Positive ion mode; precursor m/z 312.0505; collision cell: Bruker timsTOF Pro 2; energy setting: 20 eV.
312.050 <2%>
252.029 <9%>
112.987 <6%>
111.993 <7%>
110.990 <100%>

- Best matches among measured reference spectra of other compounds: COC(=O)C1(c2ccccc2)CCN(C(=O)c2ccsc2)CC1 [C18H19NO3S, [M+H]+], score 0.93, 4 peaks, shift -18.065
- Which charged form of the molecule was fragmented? [M+H]+
- Formulas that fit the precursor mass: C12H6ClN9 (-0.8 ppm), C14H11F2NO3S (+1.5 ppm), C9H15ClFN5S2 (-3.0 ppm); 69 CHNOPSFCl formulas within 10 ppm
- Neutral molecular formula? C14H11F2NO3S
- Major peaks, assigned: 252.029 C12H8F2NOS+, 110.990 C5H3OS+
- Which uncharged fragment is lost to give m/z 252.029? C2H4O2
- What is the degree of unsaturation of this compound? 9
- Any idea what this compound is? methyl 2-(2,5-difluorophenyl)-2-[(thiophen-3-yl)formamido]acetate
- Structure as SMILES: COC(=O)C(NC(=O)c1ccsc1)c1cc(F)ccc1F
